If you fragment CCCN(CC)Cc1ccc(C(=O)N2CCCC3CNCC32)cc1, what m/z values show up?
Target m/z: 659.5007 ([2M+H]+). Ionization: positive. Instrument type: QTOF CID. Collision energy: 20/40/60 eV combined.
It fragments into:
       MZ Rel. Int.
  330.254       100
  162.092         8
  243.151         7
  119.052         7
   97.087         6
  215.157         5
  198.130         4
  204.140         3
